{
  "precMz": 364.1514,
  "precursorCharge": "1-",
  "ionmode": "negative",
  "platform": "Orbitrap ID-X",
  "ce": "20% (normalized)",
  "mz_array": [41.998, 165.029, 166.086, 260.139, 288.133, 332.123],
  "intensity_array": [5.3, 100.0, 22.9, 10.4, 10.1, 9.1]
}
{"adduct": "[M-H]-", "formula": "C17H23N3O6", "smiles": "COC(=O)C(CC(C)C)NC(=O)CCNC(=O)c1ccc([N+](=O)[O-])cc1"}
